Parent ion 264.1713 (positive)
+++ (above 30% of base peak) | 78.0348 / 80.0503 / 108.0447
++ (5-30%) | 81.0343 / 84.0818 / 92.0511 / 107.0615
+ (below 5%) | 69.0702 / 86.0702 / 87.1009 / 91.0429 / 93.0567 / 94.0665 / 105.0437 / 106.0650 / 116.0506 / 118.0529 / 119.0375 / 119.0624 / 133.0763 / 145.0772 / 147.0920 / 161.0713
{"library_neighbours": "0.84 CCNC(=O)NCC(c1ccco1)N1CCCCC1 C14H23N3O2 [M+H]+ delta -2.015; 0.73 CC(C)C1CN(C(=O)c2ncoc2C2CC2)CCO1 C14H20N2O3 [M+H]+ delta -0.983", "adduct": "[M+H]+", "formula": "C14H21N3O2", "fragments": "108.0447 C6H6NO+; 80.0503 C5H6N+; 78.0348 C5H4N+", "smiles": "CCC(C)C(=O)NCc1ccc(C(=O)N(C)C)nc1", "instrument": "Bruker timsTOF Pro 2", "collision_energy": "60 eV", "ccs": "167.5"}
